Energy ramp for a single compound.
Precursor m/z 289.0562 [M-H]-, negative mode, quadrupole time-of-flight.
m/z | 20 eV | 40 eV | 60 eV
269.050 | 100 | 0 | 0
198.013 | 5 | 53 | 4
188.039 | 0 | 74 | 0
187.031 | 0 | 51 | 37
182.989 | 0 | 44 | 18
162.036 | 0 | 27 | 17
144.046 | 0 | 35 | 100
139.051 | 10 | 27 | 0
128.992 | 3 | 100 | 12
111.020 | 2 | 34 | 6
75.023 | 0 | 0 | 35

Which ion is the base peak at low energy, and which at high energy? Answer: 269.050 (C12H11ClFN2O2-) and 144.046 (C9H6NO-), respectively.
1. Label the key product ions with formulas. 269.050 C12H11ClFN2O2-, 198.013 C9H6ClFNO-, 188.039 C10H5FN2O-, 187.031 C10H4FN2O-, 182.989 C8H3ClFNO-, 162.036 C9H5FNO-, 144.046 C9H6NO-, 139.051 C6H7N2O2-
2. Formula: C12H13ClF2N2O2
3. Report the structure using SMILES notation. C(=O)(NCCF)C(C)NC(=O)c1ccc(F)c(Cl)c1
